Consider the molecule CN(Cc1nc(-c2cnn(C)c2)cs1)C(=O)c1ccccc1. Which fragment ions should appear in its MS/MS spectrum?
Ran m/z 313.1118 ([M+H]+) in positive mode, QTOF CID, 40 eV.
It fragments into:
<peaks>
  77.0384, 0.21 (C6H5+)
  105.0338, 0.48 (C7H5O+)
  138.0250, 1.00 (C6H6N2S+)
  178.0437, 0.24 (C8H8N3S+)
</peaks>
